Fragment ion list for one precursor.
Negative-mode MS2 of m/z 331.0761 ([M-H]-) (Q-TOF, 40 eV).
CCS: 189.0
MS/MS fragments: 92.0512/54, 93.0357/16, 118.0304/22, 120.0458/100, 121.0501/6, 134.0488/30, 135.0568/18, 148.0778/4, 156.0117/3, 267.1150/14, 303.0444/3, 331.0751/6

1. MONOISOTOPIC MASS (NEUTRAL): 332.0831
2. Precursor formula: C16H15N2O4S-
3. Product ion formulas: 120.0458 C7H6NO-, 118.0304 C7H4NO-, 92.0512 C6H6N-
4. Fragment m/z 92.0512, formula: C6H6N-
5. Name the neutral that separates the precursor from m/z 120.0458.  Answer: C9H9NO3S
6. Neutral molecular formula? C16H16N2O4S
7. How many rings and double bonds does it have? 10
8. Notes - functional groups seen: amide; sulfonamide; benzene ring
9. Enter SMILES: NS(=O)(=O)c1ccc(C(=O)NC2CCOc3ccccc32)cc1
